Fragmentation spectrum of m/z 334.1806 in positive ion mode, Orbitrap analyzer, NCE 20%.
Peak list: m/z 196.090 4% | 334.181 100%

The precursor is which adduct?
[M+H]+
What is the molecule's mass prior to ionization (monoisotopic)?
333.1736
Possible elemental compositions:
C15H23N7S (-0.7 ppm), C13H25FN5O2P (+1.0 ppm), C14H24F5NO2 (+1.8 ppm), C10H26F2N5O3P (-2.4 ppm), C11H26ClF2N5O2 (-3.0 ppm); 16 CHNOPSFCl formulas within 5 ppm
Molecular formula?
C15H23N7S
Rings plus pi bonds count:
8
Contained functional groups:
tertiary amine, thioether, piperazine, pyrimidine
Proposed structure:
c1cnn(CCN2CCN(c3cc(CC)nc(SC)n3)CC2)n1
